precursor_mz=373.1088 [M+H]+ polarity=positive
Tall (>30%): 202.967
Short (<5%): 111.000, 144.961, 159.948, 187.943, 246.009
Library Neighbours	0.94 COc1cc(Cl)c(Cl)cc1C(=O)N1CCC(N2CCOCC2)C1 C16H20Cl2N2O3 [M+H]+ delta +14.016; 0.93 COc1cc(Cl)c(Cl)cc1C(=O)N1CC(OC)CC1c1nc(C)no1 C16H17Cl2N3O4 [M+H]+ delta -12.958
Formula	C17H22Cl2N2O3
Smiles	COc1cc(Cl)c(Cl)cc1C(=O)N1CCN(C2CCOCC2)CC1
Instrument	Bruker timsTOF Pro 2
Collision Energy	40 eV
Ccs	190.1
